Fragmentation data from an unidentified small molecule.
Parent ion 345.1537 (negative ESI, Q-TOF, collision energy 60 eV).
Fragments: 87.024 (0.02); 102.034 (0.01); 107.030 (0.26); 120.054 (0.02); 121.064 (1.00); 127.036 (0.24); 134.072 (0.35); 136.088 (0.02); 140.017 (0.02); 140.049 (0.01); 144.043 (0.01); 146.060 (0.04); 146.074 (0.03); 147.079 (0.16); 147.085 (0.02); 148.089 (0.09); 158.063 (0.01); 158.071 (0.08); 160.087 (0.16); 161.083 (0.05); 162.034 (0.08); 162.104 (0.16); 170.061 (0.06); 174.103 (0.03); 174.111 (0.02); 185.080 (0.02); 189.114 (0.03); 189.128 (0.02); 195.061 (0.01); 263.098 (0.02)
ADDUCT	[M-H]-
FORMULA	C18H20F2N4O
SMILES	[nH]1nc(C2CCCN(C(=O)c3cccc(C(F)F)c3)C2)nc1C1CC1
